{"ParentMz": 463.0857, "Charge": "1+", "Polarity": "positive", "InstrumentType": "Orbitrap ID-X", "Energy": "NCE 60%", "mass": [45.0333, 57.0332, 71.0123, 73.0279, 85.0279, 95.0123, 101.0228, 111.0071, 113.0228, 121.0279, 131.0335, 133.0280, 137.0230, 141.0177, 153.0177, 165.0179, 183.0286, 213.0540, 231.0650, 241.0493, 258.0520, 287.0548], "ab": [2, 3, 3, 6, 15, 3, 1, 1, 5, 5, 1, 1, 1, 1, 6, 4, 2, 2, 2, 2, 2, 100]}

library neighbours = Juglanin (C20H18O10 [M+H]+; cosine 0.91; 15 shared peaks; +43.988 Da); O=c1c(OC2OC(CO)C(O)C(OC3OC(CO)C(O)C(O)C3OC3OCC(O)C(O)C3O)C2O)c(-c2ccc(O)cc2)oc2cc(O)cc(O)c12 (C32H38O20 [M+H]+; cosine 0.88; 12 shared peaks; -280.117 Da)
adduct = [M+H]+
formula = C21H18O12
neutral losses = C6H8O6 (an anhydro-hexuronic acid) to 287.0548
diagnostic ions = 153.0177 = flavonoid A-ring RDA ion (1,3A+)
class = Flavonoids
np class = Shikimates and Phenylpropanoids; Flavonoids; Flavonols
groups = carboxylic acid; phenol; alcohol; glycoside; benzene ring
name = Kaempferol 3-O-glucuronide
smiles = OC(=O)C1OC(Oc2c(-c3ccc(O)cc3)oc3cc(O)cc(O)c3c2=O)C(O)C(O)C1O
reported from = Centella asiatica, Phaseolus vulgaris and 12 more
